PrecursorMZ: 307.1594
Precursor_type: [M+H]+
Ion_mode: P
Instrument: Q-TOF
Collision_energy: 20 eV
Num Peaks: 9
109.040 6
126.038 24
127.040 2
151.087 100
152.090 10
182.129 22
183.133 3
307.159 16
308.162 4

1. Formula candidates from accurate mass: C15H22N4OS (+2.3 ppm), C8H19FN10S (+7.3 ppm), C19H24ClF (-9.6 ppm); 26 CHNOPSFCl formulas within 10 ppm
2. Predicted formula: C15H22N4OS
3. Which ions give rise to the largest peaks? 182.129 C9H16N3O+; 151.087 C8H11N2O+; 126.038 C6H8NS+; 109.040 C5H5N2O+
4. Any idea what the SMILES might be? N(C)(CCc1ncc(C)s1)C(=O)c1cn(C(C)C)nc1C
5. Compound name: N,3-dimethyl-N-[2-(5-methyl-1,3-thiazol-2-yl)ethyl]-1-(propan-2-yl)-1H-pyrazole-4-carboxamide
